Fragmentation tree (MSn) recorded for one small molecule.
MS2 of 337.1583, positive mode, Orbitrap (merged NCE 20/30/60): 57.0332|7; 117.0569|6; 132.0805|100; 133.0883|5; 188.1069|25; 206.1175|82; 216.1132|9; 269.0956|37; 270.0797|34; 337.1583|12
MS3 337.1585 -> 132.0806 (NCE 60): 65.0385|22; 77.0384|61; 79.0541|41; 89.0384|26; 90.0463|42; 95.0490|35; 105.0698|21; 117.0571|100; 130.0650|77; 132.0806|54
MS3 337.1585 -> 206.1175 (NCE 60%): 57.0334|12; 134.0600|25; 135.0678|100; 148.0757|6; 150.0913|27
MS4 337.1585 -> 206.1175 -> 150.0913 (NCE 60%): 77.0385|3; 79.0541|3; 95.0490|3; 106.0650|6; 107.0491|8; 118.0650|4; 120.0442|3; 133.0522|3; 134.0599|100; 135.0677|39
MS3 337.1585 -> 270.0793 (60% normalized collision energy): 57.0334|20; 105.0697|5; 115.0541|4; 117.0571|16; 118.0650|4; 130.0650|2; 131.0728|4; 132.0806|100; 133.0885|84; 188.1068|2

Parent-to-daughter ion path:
C17H25N2O3S+ -(C8H15NO3S)-> C9H10N+
ADDUCT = [M+H]+
FORMULA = C17H24N2O3S
NAME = N-CYCLOPENTYL-5-METHYL-1-PROPANOYL-2,3-DIHYDRO-1H-INDOLE-6-SULFONAMIDE
SMILES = CCC(=O)N1CCc2cc(C)c(S(=O)(=O)NC3CCCC3)cc21
